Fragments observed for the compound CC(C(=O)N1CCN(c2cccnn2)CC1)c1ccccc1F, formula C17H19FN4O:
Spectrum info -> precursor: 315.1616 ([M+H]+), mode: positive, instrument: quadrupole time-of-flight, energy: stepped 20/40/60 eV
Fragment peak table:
```text
77.040;14
83.061;3 (C4H7N2+)
95.061;2
96.057;4
103.055;45
122.072;29
123.062;67 (C8H8F+)
136.088;3
148.088;10
165.114;100
315.163;91 (C17H20FN4O+)
```
Ion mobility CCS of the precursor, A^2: 169.3
